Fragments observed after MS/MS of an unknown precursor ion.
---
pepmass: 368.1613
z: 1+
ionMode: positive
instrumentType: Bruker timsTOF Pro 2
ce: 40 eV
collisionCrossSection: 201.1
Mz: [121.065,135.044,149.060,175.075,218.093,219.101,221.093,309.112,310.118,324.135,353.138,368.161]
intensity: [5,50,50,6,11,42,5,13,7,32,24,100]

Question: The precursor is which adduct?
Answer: [M+H]+
Question: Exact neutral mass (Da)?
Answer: 367.1532
Question: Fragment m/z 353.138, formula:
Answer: C19H19N3O4+
Question: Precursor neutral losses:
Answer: CH3 (a methyl radical) to 353.138
Question: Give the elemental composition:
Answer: C20H21N3O4
Question: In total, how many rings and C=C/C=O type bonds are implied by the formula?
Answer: 12
Question: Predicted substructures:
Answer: amide, methoxy, benzene ring, morpholine
Question: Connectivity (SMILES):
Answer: COc1cc(C(=O)Nc2ccc3oc(N4CCOCC4)nc3c2)ccc1C
